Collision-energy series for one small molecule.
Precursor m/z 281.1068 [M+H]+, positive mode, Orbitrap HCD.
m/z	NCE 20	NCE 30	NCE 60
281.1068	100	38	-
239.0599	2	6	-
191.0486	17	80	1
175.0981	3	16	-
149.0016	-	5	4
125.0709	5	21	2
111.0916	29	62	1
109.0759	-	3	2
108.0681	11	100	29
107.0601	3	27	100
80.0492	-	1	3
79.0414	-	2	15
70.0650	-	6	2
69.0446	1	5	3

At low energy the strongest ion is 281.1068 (C12H17N4O2S+), but at high energy 107.0601 (C6H7N2+) outgrows it.
Major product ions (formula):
111.0916 C6H11N2+, 108.0681 C6H8N2+, 107.0601 C6H7N2+, 79.0414 C5H5N+
Neutral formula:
C12H16N4O2S
Connectivity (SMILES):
CC(C)n1cnc(S(=O)(=O)N(C)c2cccnc2)c1
